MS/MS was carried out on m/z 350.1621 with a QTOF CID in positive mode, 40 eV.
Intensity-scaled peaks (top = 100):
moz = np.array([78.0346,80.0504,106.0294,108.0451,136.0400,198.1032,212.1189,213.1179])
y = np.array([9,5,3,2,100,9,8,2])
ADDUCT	[M+H]+
FORMULA	C19H19N5O2
SMILES	c1ccc(-c2n[nH]c(C3CCCN3C(=O)c3cccnc3OC)n2)cc1
